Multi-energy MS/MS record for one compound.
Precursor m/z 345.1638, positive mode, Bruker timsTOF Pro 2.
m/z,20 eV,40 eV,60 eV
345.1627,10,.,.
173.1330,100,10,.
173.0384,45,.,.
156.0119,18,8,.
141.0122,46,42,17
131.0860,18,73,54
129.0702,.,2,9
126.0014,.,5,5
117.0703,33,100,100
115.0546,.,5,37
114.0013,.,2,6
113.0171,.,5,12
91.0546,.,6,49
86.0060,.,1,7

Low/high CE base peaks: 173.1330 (C13H17+) / 117.0703 (C9H9+).
Adduct	[M+H]+
Fragments	173.1330 C13H17+; 156.0119 C6H6NO2S+; 141.0122 C5H5N2OS+; 131.0860 C10H11+; 117.0703 C9H9+; 115.0546 C9H7+; 113.0171 C4H5N2S+; 91.0546 C7H7+
Formula	C19H24N2O2S
Name	N-{7,7-dimethyl-6,7,8,9-tetrahydro-5H-benzo[7]annulen-5-yl}-4-(methoxymethyl)-1,3-thiazole-5-carboxamide
Smiles	COCc1ncsc1C(=O)NC1CC(C)(C)CCc2ccccc21
